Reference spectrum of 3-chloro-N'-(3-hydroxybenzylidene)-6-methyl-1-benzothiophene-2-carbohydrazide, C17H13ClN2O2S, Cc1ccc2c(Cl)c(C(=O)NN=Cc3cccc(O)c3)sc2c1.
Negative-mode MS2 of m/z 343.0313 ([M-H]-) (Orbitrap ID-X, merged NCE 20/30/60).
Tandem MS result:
<343.0298, 45> C17H12ClN2O2S-,<307.0531, 4> C17H11N2O2S-,<180.9875, 100> C9H6ClS-,<161.0346, 98> C8H5N2O2-,<133.0288, 11>,<118.0292, 83> C7H4NO-,<41.9980, 12> CNO-
